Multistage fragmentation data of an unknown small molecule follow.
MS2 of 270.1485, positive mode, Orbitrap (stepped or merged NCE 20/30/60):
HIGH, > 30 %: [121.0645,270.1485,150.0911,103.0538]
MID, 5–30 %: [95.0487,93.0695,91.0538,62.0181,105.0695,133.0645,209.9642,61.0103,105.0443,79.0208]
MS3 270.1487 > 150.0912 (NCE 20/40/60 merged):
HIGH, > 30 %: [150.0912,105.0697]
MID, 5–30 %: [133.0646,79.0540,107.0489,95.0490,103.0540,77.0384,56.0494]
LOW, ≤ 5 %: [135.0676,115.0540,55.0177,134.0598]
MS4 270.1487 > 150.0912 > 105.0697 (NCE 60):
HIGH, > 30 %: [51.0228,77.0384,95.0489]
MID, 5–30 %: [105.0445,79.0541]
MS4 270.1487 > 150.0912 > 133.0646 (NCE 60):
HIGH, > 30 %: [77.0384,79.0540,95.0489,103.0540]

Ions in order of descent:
C17H20NO2+ -(C8H8O)-> C9H12NO+ -(CH3NO)-> C8H9+
C17H20NO2+ -(C8H8O)-> C9H12NO+ -(H3N)-> C9H9O+
1. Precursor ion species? [M+H-H2O]+
2. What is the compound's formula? C17H21NO3
3. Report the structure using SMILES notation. CC(NCCc1ccc(O)cc1)C(O)c1ccc(O)cc1
4. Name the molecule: ritodrine
